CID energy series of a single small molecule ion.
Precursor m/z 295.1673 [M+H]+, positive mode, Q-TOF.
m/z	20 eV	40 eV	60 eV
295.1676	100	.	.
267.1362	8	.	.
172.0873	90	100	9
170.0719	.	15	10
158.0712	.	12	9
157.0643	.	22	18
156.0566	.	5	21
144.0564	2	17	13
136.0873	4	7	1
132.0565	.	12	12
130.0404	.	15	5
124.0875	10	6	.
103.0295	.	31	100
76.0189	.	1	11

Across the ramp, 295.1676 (C16H19N6+) is the base peak at the low end and 103.0295 (C6H3N2+) at the high end.
Label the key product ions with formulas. 172.0873 C10H10N3+; 170.0719 C10H8N3+; 158.0712 C9H8N3+; 157.0643 C9H7N3+; 156.0566 C9H6N3+; 144.0564 C8H6N3+; 132.0565 C7H6N3+; 130.0404 C7H4N3+. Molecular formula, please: C16H18N6. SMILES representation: n1cccnc1CN(C)C1CCN(c2ccc(C#N)cn2)C1. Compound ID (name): 6-(3-{methyl[(pyrimidin-2-yl)methyl]amino}pyrrolidin-1-yl)pyridine-3-carbonitrile.
